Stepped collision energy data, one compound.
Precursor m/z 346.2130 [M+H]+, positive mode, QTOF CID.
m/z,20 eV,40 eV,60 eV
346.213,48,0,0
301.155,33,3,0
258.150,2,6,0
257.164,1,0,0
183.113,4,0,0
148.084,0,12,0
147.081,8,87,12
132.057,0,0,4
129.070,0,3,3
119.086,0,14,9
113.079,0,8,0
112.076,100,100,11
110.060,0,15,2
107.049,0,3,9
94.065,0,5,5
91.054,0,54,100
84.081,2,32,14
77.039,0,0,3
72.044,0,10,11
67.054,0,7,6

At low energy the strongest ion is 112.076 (C6H10NO+), but at high energy 91.054 (C7H7+) outgrows it.
{"formula": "C19H27N3O3", "smiles": "CC(NC(=O)C1CCN(C(=O)N(C)C)CC1)C1COc2ccccc21"}
